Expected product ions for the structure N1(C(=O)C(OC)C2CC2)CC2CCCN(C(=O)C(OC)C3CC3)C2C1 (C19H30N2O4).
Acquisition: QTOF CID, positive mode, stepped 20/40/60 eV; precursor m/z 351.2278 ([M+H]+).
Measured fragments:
85.065 = 46 <C5H9O+>
153.103 = 7 <C8H13N2O+>
265.155 = 25 <C14H21N2O3+>
287.175 = 8 <C17H23N2O2+>
319.202 = 100 <C18H27N2O3+>
351.228 = 20 <C19H31N2O4+>
CCS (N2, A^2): 183.9
